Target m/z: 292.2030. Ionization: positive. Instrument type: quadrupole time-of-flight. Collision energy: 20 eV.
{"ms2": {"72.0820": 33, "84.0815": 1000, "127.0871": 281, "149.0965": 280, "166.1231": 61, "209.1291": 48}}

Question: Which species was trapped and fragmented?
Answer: [M+H]+
Question: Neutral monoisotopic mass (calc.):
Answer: 291.1947
Question: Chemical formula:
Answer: C16H25N3O2
Question: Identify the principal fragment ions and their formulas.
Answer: 149.0965 C10H13O+, 127.0871 C6H11N2O+, 84.0815 C5H10N+
Question: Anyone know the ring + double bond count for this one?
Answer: 6
Question: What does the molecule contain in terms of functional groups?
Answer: phenol; primary amine; urea; benzene ring
Question: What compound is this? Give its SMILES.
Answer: Cc1cc(CCNC(=O)NCCC2(N)CC2)cc(C)c1O
Question: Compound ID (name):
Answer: 3-[2-(1-aminocyclopropyl)ethyl]-1-[2-(4-hydroxy-3,5-dimethylphenyl)ethyl]urea
